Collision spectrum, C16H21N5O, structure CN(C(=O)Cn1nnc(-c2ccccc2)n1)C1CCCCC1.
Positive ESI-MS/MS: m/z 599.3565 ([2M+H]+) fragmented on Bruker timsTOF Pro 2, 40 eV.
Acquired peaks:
strong (>30%): 154.1233 [C9H16NO+] 190.0981 272.1767 300.1804 [C16H22N5O+]
medium (5-30%): 112.1121 [C7H14N+] 126.1271 [C8H16N+] 169.1330
weak (<5%): 273.1733
Collision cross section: 249.2
